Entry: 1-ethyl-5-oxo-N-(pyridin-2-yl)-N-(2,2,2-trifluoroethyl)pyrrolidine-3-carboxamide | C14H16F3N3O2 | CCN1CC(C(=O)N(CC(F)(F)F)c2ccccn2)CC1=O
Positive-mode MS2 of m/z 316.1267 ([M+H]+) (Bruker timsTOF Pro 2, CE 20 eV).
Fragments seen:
above 30% of base peak	177.0639 [C7H8F3N2+]	140.0710 [C7H10NO2+]	316.1269 [C14H17F3N3O2+]
5-30%	259.0696 [C11H10F3N2O2+]	112.0759 [C6H10NO+]	231.0743 [C10H10F3N2O+]
below 5%	221.0900 [C9H12F3N2O+]	228.0630 [C11H9F3NO+]	84.0447 [C4H6NO+]
CCS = 166.4
